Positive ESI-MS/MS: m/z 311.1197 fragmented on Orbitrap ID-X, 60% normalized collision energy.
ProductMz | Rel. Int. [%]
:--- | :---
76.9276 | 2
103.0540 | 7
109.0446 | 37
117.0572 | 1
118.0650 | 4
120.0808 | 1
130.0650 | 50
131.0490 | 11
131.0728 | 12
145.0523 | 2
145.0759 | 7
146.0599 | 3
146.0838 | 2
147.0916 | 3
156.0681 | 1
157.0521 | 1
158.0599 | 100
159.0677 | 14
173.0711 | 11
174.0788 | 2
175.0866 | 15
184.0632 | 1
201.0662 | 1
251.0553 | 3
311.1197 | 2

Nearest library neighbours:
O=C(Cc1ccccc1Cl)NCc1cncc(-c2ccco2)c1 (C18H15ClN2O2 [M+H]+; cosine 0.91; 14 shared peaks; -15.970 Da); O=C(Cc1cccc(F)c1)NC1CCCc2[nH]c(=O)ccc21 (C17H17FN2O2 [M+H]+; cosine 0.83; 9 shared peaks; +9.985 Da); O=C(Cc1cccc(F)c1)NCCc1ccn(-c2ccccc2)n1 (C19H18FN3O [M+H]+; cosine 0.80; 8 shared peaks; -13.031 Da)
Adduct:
[M+H]+
So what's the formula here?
C18H15FN2O2
Annotated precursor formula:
C18H16FN2O2+
Structure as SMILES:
O=C(Cc1ccc(F)cc1)NCc1ccc(-c2ccoc2)nc1
